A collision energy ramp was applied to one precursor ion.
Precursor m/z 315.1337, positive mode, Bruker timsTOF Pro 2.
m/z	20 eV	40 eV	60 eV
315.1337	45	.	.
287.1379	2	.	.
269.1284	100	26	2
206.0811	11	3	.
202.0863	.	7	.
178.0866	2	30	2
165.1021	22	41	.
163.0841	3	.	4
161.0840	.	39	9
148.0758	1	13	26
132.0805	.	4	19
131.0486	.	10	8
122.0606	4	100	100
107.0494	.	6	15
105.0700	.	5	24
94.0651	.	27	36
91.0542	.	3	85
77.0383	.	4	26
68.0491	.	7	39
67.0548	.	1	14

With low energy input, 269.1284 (C16H17N2O2+) is the prominent product ion; with high energy input, 122.0606 (C7H8NO+) is.
Adduct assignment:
[M+H]+
Molecular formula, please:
C17H18N2O4
Any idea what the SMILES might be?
O=C(O)C1c2ccccc2OCCN1Cc1cc(C2CC2)no1
